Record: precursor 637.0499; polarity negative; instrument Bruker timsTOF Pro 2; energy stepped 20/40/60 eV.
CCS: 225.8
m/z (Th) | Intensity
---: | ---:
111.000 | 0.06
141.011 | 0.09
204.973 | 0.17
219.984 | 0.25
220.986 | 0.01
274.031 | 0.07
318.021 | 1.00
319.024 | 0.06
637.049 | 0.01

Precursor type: [2M-H]-. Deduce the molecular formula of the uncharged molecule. C12H14ClNO5S. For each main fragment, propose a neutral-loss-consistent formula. 318.021 C12H13ClNO5S-; 274.031 C11H13ClNO3S-; 219.984 C7H7ClNO3S-; 204.973 C7H6ClO3S-; 141.011 C7H6ClO-. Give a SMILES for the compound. COc1ccc(Cl)cc1S(=O)(=O)NC1CC(C(=O)O)C1.
